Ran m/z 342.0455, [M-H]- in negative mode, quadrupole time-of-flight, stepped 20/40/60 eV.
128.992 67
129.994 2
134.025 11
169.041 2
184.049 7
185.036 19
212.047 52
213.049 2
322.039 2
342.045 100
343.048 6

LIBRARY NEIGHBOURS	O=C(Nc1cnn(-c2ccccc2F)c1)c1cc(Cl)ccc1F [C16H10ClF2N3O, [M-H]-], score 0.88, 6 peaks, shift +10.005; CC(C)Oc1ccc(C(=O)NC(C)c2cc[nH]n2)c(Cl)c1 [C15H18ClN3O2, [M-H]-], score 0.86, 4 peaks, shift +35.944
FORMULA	C17H11ClFN3O2
FRAGMENTS	212.047 C11H6N3O2-; 134.025 C7H4NO2-; 128.992 C6H3ClF-
SMILES	O=C(Nc1cccc(Oc2cccnn2)c1)c1cc(Cl)ccc1F
NAME	5-chloro-2-fluoro-N-[3-(pyridazin-3-yloxy)phenyl]benzamide
